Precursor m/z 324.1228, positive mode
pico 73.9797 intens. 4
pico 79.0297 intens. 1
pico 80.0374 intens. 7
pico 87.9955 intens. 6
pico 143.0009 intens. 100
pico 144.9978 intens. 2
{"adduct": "[M+H]+", "neutral_mass": "323.1149", "candidate_formulas": "C14H18ClN5O2 (+1.9 ppm), C8H19F2N3O8 (+4.7 ppm), C12H22NO7P (+6.6 ppm); 51 CHNOPSFCl formulas within 10 ppm", "formula": "C14H18ClN5O2", "fragments": "143.0009 C5H4ClN2O+; 80.0374 C4H4N2+", "smiles": "c1c(Cl)c(C(=O)NC2CCCC2Oc2cnn(C)c2)nn1C", "instrument": "Bruker timsTOF Pro 2", "collision_energy": "60 eV", "ccs": "174.1"}
